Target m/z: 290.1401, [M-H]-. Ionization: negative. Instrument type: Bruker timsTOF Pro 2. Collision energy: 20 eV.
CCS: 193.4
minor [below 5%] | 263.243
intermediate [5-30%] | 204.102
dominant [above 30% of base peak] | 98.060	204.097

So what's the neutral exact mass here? 291.1471
Precursor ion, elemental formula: C16H20NO4-
Label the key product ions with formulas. 204.102 C12H14NO2-, 98.060 C5H8NO-
Which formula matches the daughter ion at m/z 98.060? C5H8NO-
Loss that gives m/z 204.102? C4H6O2
Formula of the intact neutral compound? C16H21NO4
Sum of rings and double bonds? 7
Predicted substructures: carboxylic acid; amide; benzene ring
Inferred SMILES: CC1CC1C(=O)NCc1ccc(OCCCC(=O)O)cc1
Common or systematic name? 4-(4-{[(2-methylcyclopropyl)formamido]methyl}phenoxy)butanoic acid
